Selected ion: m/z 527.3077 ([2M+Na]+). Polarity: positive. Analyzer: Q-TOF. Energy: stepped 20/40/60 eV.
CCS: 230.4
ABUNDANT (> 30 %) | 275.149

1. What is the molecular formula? C12H20N4O2
2. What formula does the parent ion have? C24H40N8NaO4+
